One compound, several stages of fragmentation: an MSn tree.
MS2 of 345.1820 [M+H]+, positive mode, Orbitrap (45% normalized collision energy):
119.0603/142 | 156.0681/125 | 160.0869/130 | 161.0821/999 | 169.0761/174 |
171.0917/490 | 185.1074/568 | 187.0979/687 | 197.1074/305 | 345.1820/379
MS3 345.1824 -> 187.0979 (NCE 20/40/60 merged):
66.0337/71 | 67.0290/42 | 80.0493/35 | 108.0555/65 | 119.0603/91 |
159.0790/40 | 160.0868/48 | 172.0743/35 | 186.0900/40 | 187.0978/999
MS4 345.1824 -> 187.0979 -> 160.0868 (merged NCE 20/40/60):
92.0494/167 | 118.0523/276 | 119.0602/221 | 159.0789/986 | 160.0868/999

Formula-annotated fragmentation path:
C20H21N6+ -(C10H10N2)-> C10H11N4+ -(CHN)-> C9H10N3+
{"formula": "C20H20N6", "smiles": "C1(n2c(C3CC3)nc3ccccc32)CN(c2cc(C)nc3ccnn23)C1"}
